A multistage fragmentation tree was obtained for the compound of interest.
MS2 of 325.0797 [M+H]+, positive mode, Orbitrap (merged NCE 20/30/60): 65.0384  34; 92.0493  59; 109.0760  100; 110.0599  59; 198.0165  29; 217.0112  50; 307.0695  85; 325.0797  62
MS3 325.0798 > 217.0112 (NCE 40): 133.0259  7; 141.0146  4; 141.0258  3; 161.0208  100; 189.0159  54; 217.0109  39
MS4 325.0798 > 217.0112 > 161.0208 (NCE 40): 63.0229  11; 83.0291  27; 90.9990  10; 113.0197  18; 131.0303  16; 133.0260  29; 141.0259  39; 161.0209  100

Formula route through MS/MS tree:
C15H12F3N2O3+ -(C6H8N2)-> C9H4F3O3+ -(C2O2)-> C7H4F3O+
Q: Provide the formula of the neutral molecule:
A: C15H11F3N2O3
Q: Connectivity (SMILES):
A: Cc1cccc(NC(=O)c2ccc(C(F)(F)F)cc2C(=O)O)n1
